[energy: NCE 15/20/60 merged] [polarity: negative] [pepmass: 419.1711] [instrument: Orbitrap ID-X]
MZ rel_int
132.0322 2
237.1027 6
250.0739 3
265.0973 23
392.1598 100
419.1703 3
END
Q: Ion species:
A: [M-H]-
Q: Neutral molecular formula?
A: C23H24N4O4
Q: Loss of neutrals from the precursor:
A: CHN (hydrogen cyanide) to 392.1598
Q: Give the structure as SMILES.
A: c1(-c2ccc(CC(C#N)NC(=O)C3CNCCCO3)cc2)ccc2oc(=O)n(C)c2c1
Q: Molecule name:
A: brensocatib
